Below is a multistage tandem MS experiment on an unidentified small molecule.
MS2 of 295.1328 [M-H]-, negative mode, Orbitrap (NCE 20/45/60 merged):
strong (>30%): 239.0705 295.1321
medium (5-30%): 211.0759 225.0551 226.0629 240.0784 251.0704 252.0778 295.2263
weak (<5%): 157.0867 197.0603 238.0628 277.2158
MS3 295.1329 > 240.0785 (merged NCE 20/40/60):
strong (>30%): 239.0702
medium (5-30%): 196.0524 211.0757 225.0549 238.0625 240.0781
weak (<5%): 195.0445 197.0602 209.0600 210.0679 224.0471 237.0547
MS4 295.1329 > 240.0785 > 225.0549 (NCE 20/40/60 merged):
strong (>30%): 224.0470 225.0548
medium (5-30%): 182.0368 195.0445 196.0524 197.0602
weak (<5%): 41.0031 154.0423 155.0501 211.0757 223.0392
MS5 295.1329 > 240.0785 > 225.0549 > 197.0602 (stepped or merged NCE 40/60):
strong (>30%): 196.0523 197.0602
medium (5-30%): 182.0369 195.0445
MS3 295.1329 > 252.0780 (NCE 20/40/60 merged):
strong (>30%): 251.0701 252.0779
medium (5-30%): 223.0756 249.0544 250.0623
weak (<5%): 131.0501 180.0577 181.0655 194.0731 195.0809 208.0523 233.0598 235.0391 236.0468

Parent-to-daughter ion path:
C19H19O3- -(C4H7)-> C15H12O3- -(CH3)-> C14H9O3- -(CO)-> C13H9O2-
C19H19O3- -(C3H7)-> C16H12O3-
- What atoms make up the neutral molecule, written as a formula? C19H20O3
- Class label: Benzofurans / Dibenzofurans
- Structure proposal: c12c(C)c(CC=C(C)C)c(O)cc1oc1cc(C)cc(O)c12
